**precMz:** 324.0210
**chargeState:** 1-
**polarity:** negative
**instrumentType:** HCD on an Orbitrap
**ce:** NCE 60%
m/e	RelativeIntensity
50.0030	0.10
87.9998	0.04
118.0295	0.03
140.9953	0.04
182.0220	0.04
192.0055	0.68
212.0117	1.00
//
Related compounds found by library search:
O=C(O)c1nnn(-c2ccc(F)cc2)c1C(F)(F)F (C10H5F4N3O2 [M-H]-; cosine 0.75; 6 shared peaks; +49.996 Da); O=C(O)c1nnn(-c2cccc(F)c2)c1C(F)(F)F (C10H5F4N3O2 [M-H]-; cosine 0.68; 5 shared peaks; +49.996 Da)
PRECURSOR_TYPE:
[M-H]-
Neutral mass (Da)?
325.0286
MolecularFormula:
C11H5F6N3O2
What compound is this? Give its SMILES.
OC(=O)c1nnn(-c2ccc(C(F)(F)F)cc2)c1C(F)(F)F
